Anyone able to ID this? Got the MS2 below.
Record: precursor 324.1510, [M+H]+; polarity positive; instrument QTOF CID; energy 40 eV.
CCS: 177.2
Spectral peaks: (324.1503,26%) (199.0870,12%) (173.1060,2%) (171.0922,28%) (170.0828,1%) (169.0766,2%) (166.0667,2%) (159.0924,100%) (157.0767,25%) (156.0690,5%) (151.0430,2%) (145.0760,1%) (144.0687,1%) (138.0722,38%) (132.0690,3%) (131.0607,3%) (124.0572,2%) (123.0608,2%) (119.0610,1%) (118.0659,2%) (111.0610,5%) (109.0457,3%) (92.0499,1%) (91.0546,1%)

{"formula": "C19H18FN3O", "smiles": "Cc1c(F)cccc1NC(=O)Cn1c(C2CC2)nc2ccccc21"}
